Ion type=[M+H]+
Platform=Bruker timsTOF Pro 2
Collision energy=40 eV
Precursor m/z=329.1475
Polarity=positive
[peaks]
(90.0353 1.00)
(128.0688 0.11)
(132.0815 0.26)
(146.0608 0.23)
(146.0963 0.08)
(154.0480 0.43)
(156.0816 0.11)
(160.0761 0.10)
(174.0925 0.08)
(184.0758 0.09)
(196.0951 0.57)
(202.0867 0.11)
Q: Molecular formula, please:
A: C16H19F3N2O2
Q: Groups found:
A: amide, lactam, benzene ring, trifluoromethyl
Q: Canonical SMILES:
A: CN(CCC(F)(F)F)C(=O)CCCc1ccc2c(c1)CC(=O)N2
